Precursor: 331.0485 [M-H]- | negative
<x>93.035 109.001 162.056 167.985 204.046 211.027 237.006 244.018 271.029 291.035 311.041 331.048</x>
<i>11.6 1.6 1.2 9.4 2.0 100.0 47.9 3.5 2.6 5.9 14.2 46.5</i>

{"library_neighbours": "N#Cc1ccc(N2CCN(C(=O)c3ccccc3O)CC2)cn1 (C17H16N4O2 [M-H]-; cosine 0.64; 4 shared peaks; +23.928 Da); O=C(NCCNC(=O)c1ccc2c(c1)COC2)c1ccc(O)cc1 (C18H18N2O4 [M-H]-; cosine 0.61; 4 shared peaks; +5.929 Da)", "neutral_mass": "332.0555", "formula": "C12H11F3N4O2S", "precursor_ion": "C12H10F3N4O2S-", "fragments": "311.041 C12H9F2N4O2S-; 291.035 C12H8FN4O2S-; 244.018 C11H6N3O2S-; 237.006 C6H4F3N4OS-; 211.027 C5H6F3N4S-; 167.985 C3HF3N3S-", "neutral_losses": "FH (hydrogen fluoride) to 311.041", "smiles": "O=C(NCCNc1nnc(C(F)(F)F)s1)c1ccc(O)cc1", "instrument": "Bruker timsTOF Pro 2", "collision_energy": "20 eV", "ccs": "167.5"}
